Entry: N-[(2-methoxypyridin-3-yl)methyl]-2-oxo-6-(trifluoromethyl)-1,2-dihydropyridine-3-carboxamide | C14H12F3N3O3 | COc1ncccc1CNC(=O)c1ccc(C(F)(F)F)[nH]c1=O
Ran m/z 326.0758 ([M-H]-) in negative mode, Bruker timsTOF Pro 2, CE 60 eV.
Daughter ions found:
+++ (above 30% of base peak): 162.0175 [C6H3F3NO-], 133.0142 [C5H2F3N-], 92.0149
++ (5-30%): 121.0403 [C6H5N2O-], 114.9993, 113.0079 [C5HF2N-], 111.9997 [C5F2N-], 94.0302 [C5H4NO-], 68.9962 [CF3-]
+ (below 5%): 264.0394 [C12H5F3N3O-], 187.0125 [C7H2F3N2O-], 161.0092 [C6H2F3NO-], 119.0242 [C6H3N2O-]
